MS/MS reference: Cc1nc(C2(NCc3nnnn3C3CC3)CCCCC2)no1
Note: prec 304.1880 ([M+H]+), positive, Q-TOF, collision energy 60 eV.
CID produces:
165.1027:4[C9H13N2O+] 123.0922:33[C7H11N2+] 110.0969:14[C7H12N+] 106.0657:15 96.0817:5[C6H10N+] 95.0608:9[C5H7N2+] 94.0648:2[C6H8N+] 82.0651:6 82.0532:2[C4H6N2+] 81.0701:100[C6H9+] 80.0500:3 79.0544:74[C6H7+] 77.0388:21[C6H5+]
Collision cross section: 172.5
